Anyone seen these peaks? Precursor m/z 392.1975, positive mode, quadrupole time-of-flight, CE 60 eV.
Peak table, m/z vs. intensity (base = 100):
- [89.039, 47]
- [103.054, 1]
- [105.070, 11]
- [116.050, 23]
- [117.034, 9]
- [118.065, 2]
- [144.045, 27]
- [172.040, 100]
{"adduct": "[M+H]+", "formula": "C23H25N3O3", "groups": "amide; alcohol; tertiary amine; benzene ring; piperidine", "smiles": "O=C(NCc1ccccc1CN1CCC(O)CC1)c1ccc(-c2cnco2)cc1"}
